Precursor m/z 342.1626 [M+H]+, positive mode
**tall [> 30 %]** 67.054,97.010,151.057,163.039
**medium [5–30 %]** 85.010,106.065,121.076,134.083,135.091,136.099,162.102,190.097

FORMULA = C19H23N3OS
FRAGMENTS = 151.057 C9H11S+, 97.010 C5H5S+, 67.054 C5H7+
SMILES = O=C(N1CCn2nc3c(c2C1)CCC3)C1(c2cccs2)CCCC1
INSTRUMENT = Orbitrap ID-X
COLLISION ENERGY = NCE 60%
